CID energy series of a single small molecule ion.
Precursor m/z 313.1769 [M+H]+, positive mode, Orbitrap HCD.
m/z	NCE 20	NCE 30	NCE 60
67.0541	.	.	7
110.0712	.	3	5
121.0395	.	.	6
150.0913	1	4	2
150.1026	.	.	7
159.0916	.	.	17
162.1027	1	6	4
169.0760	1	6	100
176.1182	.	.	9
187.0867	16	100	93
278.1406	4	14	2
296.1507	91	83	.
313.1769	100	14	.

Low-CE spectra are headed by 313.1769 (C16H21N6O+); high-CE spectra are headed by 169.0760 (C11H9N2+).
Elemental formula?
C16H20N6O
Top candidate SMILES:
C1CN(c2ccncc2C(N)=O)CCC1c1nnc2n1CCC2
